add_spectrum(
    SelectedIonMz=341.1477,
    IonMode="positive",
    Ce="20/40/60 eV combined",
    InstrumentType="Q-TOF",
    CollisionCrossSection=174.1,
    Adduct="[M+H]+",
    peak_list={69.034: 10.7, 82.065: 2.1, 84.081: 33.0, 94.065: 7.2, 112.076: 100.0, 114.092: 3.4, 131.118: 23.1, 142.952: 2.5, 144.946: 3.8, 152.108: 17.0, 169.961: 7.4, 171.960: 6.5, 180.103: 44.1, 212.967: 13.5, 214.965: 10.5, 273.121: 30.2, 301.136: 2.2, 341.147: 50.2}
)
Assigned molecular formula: C17H19F3N2O2
Best-matching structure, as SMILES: O=C(Nc1ccccc1C(F)(F)F)C1CCN(C(=O)C2CC2)CC1
